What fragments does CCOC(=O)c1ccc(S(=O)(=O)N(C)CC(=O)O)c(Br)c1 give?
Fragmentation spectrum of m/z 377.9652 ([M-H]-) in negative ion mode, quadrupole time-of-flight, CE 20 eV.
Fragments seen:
78.918:100[Br-] 290.933:89[C9H8BrO4S-] 242.966:40 142.882:17 377.964:7[C12H13BrNO6S-] 226.976:4 226.967:3 270.012:2
